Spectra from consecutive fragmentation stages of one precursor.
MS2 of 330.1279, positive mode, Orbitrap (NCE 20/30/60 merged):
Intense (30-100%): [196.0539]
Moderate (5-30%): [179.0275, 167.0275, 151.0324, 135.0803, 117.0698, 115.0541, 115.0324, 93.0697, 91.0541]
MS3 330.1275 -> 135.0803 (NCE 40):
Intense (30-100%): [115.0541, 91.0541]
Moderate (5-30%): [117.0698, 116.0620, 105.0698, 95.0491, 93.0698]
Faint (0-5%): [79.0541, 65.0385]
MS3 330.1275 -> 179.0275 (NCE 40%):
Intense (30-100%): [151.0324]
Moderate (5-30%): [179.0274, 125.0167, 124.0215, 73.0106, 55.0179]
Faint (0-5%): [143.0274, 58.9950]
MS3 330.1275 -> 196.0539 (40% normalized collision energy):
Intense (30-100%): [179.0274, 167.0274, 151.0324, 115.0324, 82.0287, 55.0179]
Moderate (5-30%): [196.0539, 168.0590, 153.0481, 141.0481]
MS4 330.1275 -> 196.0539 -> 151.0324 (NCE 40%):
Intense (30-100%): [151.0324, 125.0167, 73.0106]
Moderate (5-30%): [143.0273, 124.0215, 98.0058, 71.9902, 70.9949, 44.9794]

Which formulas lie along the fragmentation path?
C17H20N3O2S+ -(C8H9N3OS)-> C9H11O+
C17H20N3O2S+ -(C9H13NO)-> C8H7N2OS+
C17H20N3O2S+ -(C9H10O)-> C8H10N3OS+ -(CH3NO)-> C7H7N2S+
{"adduct": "[M+H]+", "formula": "C17H19N3O2S", "smiles": "Cc1cn2c(=O)cc(CNC(CO)c3ccccc3C)nc2s1"}
